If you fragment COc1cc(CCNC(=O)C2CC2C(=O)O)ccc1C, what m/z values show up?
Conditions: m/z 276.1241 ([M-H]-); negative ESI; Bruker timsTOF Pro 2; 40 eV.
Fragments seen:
120.0576, 999 C8H8O-; 135.0818, 433 C9H11O-; 110.0241, 428 C5H4NO2-; 84.0446, 129 C4H6NO-; 224.0700, 53 C14H10NO2-; 109.0159, 44 C5H3NO2-; 96.0438, 21 C5H6NO-
CCS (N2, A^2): 175.6
